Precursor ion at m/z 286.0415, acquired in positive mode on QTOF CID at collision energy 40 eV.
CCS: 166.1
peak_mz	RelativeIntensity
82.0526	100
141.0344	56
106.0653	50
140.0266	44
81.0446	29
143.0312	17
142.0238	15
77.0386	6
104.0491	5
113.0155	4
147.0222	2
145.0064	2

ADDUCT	[M+H]+
NEUTRAL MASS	285.0339
FORMULA	C11H12ClN3O2S
RDBE	7
SMILES	Cc1ccc(NS(=O)(=O)c2cnn(C)c2)cc1Cl
